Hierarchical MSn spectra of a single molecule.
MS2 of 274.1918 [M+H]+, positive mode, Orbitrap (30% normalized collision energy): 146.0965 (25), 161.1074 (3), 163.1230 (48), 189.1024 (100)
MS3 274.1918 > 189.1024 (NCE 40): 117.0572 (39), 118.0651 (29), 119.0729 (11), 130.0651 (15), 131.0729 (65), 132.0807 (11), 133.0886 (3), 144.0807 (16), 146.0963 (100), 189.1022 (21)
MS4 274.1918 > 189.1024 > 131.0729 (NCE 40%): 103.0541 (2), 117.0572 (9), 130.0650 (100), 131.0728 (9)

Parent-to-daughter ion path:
C16H24N3O+ -(C5H11N)-> C11H13N2O+ -(C2H4NO)-> C9H9N+
FORMULA: C16H23N3O
SMILES: O=C(NC1CCCC1)N1CCC(c2ccccn2)CC1
